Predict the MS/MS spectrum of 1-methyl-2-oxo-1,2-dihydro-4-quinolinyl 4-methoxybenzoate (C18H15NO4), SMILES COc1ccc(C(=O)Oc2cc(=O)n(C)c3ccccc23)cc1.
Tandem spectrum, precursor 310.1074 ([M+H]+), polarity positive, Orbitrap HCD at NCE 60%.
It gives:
{"mz": [77.038,79.054,92.025,95.049,125.059,135.044],
 "relInt": [0.03,0.03,0.04,0.13,0.12,1.00],
 "assignment": ["C6H5+","C6H7+","C6H4O+","C6H7O+","C7H9O2+","C8H7O2+"]}
